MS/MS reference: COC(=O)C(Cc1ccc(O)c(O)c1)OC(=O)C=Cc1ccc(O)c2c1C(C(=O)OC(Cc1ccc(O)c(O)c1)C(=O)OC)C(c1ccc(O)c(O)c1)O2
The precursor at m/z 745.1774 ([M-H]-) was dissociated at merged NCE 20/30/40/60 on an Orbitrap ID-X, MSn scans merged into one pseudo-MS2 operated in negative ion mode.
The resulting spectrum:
intense, above 30% of base peak: 109.029 [C6H5O2-],159.045 [C10H7O2-],203.035 [C11H7O4-],279.030 [C16H7O5-],295.061 [C17H11O5-],321.040 [C18H9O6-],339.051 [C18H11O7-] | moderate, 5-30%: 185.024 [C11H5O3-],251.035 [C15H7O4-],277.050 [C17H9O4-],293.045 [C17H9O5-],533.108 [C28H21O11-]
